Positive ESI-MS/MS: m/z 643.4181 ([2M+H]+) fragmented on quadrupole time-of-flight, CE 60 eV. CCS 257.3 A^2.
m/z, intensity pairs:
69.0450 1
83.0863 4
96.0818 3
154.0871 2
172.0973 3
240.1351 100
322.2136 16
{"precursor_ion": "C34H55N6O6+", "fragments": "322.2136 C17H28N3O3+, 240.1351 C11H18N3O3+, 172.0973 C8H14NO3+, 83.0863 C6H11+", "formula": "C17H27N3O3", "smiles": "N(C(=O)COC1(C)CCCC1)C1CC(Cn2ccnc2)CC1O"}
